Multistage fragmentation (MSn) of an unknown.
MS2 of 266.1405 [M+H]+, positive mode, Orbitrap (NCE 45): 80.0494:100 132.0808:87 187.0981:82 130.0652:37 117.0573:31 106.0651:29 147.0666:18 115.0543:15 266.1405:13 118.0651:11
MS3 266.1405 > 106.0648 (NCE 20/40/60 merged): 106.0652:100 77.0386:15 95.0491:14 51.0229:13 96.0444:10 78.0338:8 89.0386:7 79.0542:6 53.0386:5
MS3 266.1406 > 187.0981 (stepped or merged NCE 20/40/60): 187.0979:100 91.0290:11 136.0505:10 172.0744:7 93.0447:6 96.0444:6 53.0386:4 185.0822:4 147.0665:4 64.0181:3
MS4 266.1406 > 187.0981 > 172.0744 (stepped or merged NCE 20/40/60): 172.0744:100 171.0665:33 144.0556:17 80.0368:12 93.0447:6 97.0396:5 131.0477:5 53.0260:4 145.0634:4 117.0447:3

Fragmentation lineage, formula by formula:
C15H16N5+ -(C8H8N4)-> C7H8N+
C15H16N5+ -(C5H5N)-> C10H11N4+ -(CH3)-> C9H8N4+
What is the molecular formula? C15H15N5
Structure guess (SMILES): c1c(C)nc(N2CCCC2c2cccnc2)nc1C#N
